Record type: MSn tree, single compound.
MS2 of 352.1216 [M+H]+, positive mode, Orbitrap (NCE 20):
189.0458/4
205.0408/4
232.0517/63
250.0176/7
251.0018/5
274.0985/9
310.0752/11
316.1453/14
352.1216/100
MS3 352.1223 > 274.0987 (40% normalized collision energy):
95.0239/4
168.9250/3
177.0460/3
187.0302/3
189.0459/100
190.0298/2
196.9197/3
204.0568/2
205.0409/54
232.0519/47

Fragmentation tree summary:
C17H20ClFN3O2+ -(C3H7Cl)-> C14H13FN3O2+
formula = C17H19ClFN3O2
smiles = CC(C)N(C(=O)c1cc(F)ccc1Oc1cncnc1Cl)C(C)C
